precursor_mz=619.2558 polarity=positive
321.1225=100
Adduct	[2M+Na]+
Formula	C14H19FN2O4
Precursor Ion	C28H38F2N4NaO8+
Rdbe	6
Instrument	Bruker timsTOF Pro 2
Collision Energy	20/40/60 eV combined
Ccs	232.1
